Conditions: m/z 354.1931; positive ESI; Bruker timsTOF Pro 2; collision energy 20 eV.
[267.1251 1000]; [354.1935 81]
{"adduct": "[M+H]+", "formula": "C19H23N5O2", "fragments": "267.1251 C15H15N4O+", "smiles": "Cc1cccc(C(CNc2ncnc3onc(C)c23)N2CCOCC2)c1"}
